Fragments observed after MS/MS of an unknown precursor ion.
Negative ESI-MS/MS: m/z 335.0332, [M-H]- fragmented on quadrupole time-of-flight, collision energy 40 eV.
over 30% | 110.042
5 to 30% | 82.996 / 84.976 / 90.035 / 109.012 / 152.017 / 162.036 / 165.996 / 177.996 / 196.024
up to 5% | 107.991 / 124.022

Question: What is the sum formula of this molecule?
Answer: C15H13FN2O2S2
Question: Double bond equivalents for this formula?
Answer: 10
Question: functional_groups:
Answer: amide; thioether; benzene ring; thiophene; aryl fluoride
Question: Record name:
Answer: N-(3-fluorophenyl)-3-(thiophene-3-carbonyl)-1,3-thiazolidine-4-carboxamide
Question: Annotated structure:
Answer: O=C(Nc1cccc(F)c1)C1CSCN1C(=O)c1ccsc1
